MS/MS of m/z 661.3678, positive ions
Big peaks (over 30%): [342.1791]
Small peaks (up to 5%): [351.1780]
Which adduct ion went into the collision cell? [2M+Na]+. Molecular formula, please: C17H25N3O3. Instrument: Bruker timsTOF Pro 2. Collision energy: 20/40/60 eV combined. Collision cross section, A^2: 245.3.
